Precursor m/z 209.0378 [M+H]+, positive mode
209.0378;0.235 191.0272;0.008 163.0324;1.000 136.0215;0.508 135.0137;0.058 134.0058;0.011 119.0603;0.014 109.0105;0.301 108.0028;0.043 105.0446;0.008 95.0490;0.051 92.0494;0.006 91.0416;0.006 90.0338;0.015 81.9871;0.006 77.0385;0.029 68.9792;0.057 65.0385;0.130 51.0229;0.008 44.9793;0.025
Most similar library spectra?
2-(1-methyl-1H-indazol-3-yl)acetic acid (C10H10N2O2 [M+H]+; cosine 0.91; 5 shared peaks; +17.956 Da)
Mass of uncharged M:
208.0306
Molecular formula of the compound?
C9H8N2O2S
Structure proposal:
O=C(O)CNc1nc2ccccc2s1
Instrument:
Orbitrap ID-X, MSn scans merged into one pseudo-MS2
Which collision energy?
stepped or merged NCE 20/30/40/60
